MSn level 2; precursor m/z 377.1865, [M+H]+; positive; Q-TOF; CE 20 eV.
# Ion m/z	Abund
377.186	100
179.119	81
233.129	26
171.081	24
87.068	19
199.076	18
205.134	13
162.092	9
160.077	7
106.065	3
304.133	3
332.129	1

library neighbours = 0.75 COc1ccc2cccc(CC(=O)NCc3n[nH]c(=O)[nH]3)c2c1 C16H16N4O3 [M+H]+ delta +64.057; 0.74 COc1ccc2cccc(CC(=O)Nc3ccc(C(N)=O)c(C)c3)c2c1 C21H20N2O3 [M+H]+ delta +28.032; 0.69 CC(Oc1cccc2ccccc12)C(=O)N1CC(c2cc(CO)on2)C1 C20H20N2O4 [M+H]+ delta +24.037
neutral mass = 376.1787
formula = C23H24N2O3
fragments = 233.129 C13H17N2O2+, 179.119 C10H15N2O+, 171.081 C12H11O+
smiles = CC(Oc1cccc2ccccc12)C(=O)Nc1ccc(CC(=O)N(C)C)cc1
